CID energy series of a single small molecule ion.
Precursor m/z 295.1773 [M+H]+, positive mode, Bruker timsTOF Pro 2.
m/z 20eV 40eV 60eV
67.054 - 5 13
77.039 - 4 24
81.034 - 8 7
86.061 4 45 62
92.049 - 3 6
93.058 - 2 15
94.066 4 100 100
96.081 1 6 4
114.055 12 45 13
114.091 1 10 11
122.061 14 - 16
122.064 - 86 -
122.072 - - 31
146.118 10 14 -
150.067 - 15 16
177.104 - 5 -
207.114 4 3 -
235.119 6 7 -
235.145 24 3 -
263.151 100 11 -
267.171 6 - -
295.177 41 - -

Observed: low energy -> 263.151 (C13H19N4O2+) base peak; high energy -> 94.066 (C6H8N+) base peak.
Q: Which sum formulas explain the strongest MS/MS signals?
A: 263.151 C13H19N4O2+, 150.067 C7H8N3O+, 146.118 C7H16NO2+, 122.072 C6H8N3+, 122.061 C7H8NO+, 114.091 C6H12NO+, 114.055 C5H8NO2+, 94.066 C6H8N+
Q: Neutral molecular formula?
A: C14H22N4O3
Q: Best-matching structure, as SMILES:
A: COCCC1COCCN1C(=O)C1CCCc2[nH]nnc21
